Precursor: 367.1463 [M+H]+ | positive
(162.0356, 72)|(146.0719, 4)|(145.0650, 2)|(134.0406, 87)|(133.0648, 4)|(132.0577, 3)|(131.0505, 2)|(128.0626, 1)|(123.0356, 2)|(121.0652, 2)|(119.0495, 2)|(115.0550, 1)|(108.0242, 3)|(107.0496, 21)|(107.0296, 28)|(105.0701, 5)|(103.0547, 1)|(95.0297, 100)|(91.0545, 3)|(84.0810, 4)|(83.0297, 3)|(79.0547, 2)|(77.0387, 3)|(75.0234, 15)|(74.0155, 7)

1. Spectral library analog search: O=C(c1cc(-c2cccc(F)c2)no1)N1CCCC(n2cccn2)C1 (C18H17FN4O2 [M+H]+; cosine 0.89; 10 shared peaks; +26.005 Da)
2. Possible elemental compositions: C21H19FN2O3 (+2.9 ppm), C11H17F3N8O3 (+4.0 ppm), C18H23ClF4O (+4.6 ppm), C11H23N6O6P (-7.2 ppm); 93 CHNOPSFCl formulas within 10 ppm
3. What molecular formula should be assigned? C21H19FN2O3
4. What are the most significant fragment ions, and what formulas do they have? 162.0356 C9H5FNO+; 134.0406 C8H5FN+; 107.0496 C7H7O+; 95.0297 C6H4F+; 75.0234 C6H3+
5. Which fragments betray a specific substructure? 91.0545 = benzyl/tropylium; 84.0810 = tetrahydropyridinium (piperidine type); 77.0387 = phenyl
6. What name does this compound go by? 4-{1-[3-(3-fluorophenyl)-1,2-oxazole-5-carbonyl]piperidin-4-yl}phenol
7. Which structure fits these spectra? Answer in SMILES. O=C(c1cc(-c2cccc(F)c2)no1)N1CCC(c2ccc(O)cc2)CC1
8. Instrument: Bruker timsTOF Pro 2
9. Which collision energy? 60 eV
10. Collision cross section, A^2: 196.3
